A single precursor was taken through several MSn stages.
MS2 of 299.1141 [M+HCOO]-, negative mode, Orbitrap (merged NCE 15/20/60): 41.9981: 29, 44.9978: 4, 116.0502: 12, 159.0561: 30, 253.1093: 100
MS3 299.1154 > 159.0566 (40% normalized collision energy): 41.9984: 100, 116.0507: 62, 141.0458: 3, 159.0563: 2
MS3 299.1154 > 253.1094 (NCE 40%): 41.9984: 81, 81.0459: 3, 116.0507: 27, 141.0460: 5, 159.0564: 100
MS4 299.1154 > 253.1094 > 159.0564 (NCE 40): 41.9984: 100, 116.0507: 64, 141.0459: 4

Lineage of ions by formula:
C15H15N4O3- -(C6H8N2O2)-> C9H7N2O-
C15H15N4O3- -(CH2O2)-> C14H13N4O- -(C5H6N2)-> C9H7N2O-
1. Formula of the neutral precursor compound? C14H14N4O
2. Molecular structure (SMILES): Cc1cc(CNC(=O)c2cc3ccccc3[nH]2)n[nH]1
